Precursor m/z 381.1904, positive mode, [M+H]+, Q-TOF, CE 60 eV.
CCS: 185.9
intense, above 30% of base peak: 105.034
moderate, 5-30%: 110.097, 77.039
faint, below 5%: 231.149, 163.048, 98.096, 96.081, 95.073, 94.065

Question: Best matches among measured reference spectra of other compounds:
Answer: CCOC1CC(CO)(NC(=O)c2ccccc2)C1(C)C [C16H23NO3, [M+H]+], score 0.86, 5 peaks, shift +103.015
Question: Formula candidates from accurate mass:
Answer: C19H23F3N4O (+1.9 ppm), C13H25FN6O6 (+3.1 ppm), C18H33FO3S2 (-6.3 ppm), C19H29N2O4P (-8.9 ppm); 73 CHNOPSFCl formulas within 10 ppm
Question: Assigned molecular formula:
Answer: C19H23F3N4O
Question: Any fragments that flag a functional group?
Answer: 105.034 = benzoyl; 77.039 = phenyl
Question: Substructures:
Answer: amide; tertiary amine; benzene ring; piperidine; imidazole; trifluoromethyl
Question: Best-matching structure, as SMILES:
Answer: O=C(NCC1CCCN(Cc2nccn2CC(F)(F)F)C1)c1ccccc1
